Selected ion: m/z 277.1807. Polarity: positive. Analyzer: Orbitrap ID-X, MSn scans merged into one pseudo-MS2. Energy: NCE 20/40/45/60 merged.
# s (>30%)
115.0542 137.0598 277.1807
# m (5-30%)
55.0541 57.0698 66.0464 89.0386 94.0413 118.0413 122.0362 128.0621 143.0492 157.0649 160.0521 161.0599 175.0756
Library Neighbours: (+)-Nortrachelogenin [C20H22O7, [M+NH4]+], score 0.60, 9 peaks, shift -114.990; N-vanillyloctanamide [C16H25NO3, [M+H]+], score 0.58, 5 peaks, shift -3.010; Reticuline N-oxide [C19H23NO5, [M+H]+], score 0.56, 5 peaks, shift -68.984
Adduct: [M+H]+
Formula: C17H24O3
Smiles: C(CCCC)CCC(=O)C=Cc1ccc(O)c(OC)c1
